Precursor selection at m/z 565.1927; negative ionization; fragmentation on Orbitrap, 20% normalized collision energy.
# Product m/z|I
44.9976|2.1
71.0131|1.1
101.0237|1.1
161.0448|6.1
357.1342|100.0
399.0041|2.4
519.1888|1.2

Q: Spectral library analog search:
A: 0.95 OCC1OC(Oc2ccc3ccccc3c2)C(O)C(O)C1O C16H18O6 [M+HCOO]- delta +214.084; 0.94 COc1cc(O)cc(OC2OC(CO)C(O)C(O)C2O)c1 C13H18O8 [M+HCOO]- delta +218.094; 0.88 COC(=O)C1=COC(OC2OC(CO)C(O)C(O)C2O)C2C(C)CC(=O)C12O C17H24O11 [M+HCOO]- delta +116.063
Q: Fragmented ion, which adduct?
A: [M+HCOO]-
Q: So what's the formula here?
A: C26H32O11
Q: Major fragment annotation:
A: 357.1342 C20H21O6-, 161.0448 C6H9O5-
Q: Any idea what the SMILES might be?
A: COc1cc(C2OCC3C(c4ccc(OC5OC(CO)C(O)C(O)C5O)c(OC)c4)OCC23)ccc1O
Q: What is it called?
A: Epipinoresinol-4'-O-|A-D-glucoside
Q: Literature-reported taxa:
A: Cistanche tubulosa, Cistanche phelypaea, Balanophora japonica, Valeriana officinalis and others
